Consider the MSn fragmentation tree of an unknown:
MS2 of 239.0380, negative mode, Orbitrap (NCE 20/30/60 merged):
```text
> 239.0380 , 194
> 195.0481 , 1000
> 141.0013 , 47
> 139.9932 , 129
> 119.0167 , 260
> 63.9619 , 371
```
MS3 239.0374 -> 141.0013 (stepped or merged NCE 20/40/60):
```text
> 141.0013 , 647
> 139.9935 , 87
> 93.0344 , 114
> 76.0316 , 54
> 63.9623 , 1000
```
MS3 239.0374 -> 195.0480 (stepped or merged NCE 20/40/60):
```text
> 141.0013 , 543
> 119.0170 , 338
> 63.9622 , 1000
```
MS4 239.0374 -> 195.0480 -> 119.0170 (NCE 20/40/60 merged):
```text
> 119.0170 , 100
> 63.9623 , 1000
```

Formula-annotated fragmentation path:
C11H11O4S- -(C5H6O2)-> C6H5O2S-
C11H11O4S- -(CO2)-> C10H11O2S- -(C6H4)-> C4H7O2S-
Adduct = [M-H]-
Formula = C11H12O4S
Smiles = O=C(O)c1ccc(S(=O)(=O)C2CCC2)cc1
